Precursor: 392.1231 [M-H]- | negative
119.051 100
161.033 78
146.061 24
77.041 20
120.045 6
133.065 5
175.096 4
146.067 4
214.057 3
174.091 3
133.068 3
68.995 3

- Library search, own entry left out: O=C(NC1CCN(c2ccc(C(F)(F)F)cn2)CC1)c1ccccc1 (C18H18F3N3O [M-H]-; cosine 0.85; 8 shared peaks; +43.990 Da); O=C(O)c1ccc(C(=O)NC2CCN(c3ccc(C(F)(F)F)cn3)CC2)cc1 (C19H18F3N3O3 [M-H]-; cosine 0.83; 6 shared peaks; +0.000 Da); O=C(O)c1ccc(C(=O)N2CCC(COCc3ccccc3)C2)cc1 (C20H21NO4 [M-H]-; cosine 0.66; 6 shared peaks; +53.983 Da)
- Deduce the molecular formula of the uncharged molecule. C19H18F3N3O3
- Annotated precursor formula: C19H17F3N3O3-
- Peak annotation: 174.091 C11H12NO-, 161.033 C6H4F3N2-, 146.061 C9H8NO-, 120.045 C7H6NO-
- Substructures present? carboxylic acid, amide, benzene ring, pyridine, piperidine, trifluoromethyl
- Structural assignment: O=C(O)c1cccc(C(=O)NC2CCN(c3ccc(C(F)(F)F)cn3)CC2)c1
- Instrument: Bruker timsTOF Pro 2
- Collision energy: 60 eV
- CCS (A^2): 205.2
